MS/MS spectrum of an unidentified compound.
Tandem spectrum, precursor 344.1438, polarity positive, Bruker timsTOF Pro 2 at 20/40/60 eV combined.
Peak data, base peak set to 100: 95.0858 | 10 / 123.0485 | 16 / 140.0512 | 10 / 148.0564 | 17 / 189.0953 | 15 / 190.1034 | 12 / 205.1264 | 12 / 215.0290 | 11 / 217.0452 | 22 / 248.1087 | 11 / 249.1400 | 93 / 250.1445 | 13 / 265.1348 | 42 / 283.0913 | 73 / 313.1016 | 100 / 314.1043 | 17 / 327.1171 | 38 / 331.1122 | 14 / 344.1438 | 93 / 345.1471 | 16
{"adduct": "[M+H]+", "precursor_ion": "C15H23FN3O3S+", "formula": "C15H22FN3O3S", "groups": "amide, aniline nitrogen, sulfonamide, benzene ring, aryl fluoride", "smiles": "O=S(=O)(NC)c1ccc(N2CCCC(CC(N)=O)CC2)c(F)c1"}
